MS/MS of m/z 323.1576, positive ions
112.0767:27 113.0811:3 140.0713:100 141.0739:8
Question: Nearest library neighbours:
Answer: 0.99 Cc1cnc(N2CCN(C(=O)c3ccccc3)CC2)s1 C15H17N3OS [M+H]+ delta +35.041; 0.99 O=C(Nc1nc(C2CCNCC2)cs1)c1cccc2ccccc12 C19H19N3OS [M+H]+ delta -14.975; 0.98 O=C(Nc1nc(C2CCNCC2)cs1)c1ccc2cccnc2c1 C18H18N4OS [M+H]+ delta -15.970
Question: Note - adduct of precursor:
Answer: [M+H]+
Question: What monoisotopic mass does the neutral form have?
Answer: 322.1493
Question: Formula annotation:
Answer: C17H20F2N2O2
Question: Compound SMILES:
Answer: O=C(CN1CCCCC1=O)NCC1(c2ccc(F)cc2F)CC1
Question: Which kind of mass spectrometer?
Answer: Bruker timsTOF Pro 2
Question: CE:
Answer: 20 eV
Question: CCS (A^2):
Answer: 171.8
